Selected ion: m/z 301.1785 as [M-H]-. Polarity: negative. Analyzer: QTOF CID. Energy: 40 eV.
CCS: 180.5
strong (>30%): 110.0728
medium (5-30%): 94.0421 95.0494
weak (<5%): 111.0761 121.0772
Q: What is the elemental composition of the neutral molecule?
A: C15H22N6O
Q: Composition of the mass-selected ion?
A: C15H21N6O-
Q: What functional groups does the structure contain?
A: amide; pyrazole
Q: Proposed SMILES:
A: CC(C)c1nncn1CCNC(=O)c1[nH]nc2c1CCCC2
